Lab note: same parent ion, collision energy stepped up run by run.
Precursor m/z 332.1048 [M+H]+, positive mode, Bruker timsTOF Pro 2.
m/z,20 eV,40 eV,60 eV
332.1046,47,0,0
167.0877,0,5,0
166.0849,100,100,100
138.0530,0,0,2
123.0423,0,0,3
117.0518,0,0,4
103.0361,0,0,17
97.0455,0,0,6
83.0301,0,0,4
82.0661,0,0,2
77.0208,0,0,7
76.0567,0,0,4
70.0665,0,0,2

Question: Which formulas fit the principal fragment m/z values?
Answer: 166.0849 C7H11F3N+; 103.0361 C5H5F2+
Question: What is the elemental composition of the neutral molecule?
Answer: C14H16F3N3OS
Question: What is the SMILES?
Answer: N#Cc1ccsc1NC(=O)CCN1CCCC(C(F)(F)F)C1
Question: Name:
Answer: N-(3-cyanothiophen-2-yl)-3-[3-(trifluoromethyl)piperidin-1-yl]propanamide
